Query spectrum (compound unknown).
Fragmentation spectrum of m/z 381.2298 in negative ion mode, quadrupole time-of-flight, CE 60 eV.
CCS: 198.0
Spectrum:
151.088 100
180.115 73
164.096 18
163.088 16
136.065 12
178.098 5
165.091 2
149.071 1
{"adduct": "[M-H]-", "formula": "C22H30N4O2", "smiles": "CCc1n[nH]c(=O)c(CNC(=O)NC2c3ccccc3CCCC2C)c1CC"}
